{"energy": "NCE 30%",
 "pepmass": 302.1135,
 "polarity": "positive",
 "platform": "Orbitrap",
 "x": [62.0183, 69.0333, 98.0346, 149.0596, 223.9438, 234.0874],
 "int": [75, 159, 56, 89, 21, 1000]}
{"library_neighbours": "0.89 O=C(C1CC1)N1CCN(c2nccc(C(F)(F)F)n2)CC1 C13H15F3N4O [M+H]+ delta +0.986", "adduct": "[M+H]+", "candidate_formulas": "C15H15N3O4 (-0.1 ppm), C8H21ClN5O3P (-2.8 ppm), C16H16FN3S (+4.4 ppm); 19 CHNOPSFCl formulas within 5 ppm", "formula": "C15H15N3O4", "fragments": "234.0874 C11H12N3O3+; 149.0596 C9H9O2+; 98.0346 C3H4N3O+; 69.0333 C4H5O+", "smiles": "O=C(Nc1nnc(Cc2ccc3c(c2)OCCO3)o1)C1CC1"}
